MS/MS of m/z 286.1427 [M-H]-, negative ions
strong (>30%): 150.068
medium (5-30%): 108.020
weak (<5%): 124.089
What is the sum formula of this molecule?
C13H17N7O
Q: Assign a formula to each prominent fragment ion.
150.068 C7H8N3O-, 108.020 C4H2N3O-
Structure, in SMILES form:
CC(C)c1cc(NC(=O)Nc2ccn(CCC#N)n2)[nH]n1
Instrument:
Bruker timsTOF Pro 2
Which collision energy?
20 eV
CCS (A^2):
202.4
